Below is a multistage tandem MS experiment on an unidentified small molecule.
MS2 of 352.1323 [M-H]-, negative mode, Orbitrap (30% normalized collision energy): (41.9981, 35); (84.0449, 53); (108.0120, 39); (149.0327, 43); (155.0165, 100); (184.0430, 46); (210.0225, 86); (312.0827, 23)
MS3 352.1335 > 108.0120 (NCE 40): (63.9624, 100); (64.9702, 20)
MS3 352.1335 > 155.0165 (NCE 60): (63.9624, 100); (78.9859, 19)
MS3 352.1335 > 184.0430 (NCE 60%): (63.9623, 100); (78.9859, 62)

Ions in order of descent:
C16H22N3O4S- -(C9H15N3O2)-> C7H7O2S-
C16H22N3O4S- -(C8H12N2O2)-> C8H10NO2S-
- Determine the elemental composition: C16H23N3O4S
- Inferred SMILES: CC(CN1CCCC1=O)NC(=O)NCc1ccc(S(C)(=O)=O)cc1
